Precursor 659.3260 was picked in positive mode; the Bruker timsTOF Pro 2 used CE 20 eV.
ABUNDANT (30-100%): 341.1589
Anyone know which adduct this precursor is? [2M+Na]+. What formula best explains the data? C16H22N4O3. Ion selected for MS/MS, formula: C32H44N8NaO6+.
